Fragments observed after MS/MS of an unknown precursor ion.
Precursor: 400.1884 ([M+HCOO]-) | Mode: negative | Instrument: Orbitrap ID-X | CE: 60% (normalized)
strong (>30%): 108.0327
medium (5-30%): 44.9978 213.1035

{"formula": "C20H25N3O3", "smiles": "Cc1cccc(Oc2ccc(NC(=O)NC3(C)CCOCC3)cn2)c1C"}
